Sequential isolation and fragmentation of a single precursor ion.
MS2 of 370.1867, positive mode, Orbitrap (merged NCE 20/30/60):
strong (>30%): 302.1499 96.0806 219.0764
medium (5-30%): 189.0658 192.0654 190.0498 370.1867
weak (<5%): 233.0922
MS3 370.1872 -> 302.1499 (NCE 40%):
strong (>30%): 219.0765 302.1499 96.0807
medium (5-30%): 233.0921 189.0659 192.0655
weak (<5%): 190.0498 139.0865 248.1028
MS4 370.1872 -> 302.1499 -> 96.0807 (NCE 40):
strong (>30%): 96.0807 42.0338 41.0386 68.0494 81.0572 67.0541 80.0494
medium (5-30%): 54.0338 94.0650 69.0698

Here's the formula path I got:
C19H24N5O3+ -(C3H4N2)-> C16H20N3O3+ -(C10H10N2O3)-> C6H10N+
adduct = [M+H]+
formula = C19H23N5O3
smiles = COc1cc2nc(CN3CCCC(n4ccnc4)C3)[nH]c(=O)c2cc1OC
